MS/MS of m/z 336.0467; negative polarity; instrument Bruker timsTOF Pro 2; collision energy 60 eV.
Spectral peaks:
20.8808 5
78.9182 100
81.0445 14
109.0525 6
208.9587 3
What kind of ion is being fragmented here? [M-H]-. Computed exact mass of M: 337.0538. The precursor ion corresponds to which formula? C13H15BrN5O-. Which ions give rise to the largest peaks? 208.9587 C9H6BrO-, 109.0525 C4H5N4-, 78.9182 Br-. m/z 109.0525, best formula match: C4H5N4-. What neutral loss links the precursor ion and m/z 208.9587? C4H9N5. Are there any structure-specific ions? 78.9182 = bromide. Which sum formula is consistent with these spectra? C13H16BrN5O. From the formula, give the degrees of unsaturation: 8. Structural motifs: amide; benzene ring; aryl bromide. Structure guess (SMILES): C(Cc1ccc(Br)cc1)C(=O)NC(C)(C)c1nnn[nH]1.
